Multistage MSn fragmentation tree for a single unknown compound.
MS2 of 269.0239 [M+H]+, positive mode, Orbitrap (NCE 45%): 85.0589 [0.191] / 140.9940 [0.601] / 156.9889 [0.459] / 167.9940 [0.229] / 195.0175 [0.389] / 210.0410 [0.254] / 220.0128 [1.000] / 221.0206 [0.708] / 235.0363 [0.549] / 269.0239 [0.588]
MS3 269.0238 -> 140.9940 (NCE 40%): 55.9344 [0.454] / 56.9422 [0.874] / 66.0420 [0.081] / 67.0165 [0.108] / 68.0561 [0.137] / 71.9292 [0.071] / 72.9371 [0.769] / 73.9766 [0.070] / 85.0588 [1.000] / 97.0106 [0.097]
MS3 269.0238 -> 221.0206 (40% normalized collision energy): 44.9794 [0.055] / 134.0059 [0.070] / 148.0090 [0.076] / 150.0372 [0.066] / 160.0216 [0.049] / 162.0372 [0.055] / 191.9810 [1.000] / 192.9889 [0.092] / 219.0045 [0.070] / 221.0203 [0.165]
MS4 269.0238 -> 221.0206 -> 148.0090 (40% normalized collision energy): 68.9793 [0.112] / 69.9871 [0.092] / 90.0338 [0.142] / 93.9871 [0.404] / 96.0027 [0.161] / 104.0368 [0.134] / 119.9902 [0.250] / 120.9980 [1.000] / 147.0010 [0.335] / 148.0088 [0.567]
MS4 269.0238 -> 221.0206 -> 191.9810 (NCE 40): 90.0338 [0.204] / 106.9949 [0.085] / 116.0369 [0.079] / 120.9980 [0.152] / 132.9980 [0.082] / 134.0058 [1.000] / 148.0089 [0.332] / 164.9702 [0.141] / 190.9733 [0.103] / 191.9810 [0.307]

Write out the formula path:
C11H13N2S3+ -(CH4S)-> C10H9N2S2+ -(C2H5)-> C8H4N2S2+
FORMULA: C11H12N2S3
SMILES: CSc1nc2sc3c(c2c(=S)[nH]1)CCCC3
